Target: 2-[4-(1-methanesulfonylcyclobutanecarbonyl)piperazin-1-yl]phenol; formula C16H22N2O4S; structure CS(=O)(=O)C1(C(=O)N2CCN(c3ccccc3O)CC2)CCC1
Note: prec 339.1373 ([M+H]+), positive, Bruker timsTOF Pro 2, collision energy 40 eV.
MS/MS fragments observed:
#ProductMz	rel. int.
71.0503	19
120.0452	100
122.0612	65
125.0842	13
126.0920	14
134.0604	11
135.0687	24
136.0764	74
146.0607	55
148.0765	76
150.0920	12
151.0994	21
161.0836	22
163.0875	23
177.1029	16
178.1109	26
200.1081	13
216.1026	17
259.1449	33
339.1382	25
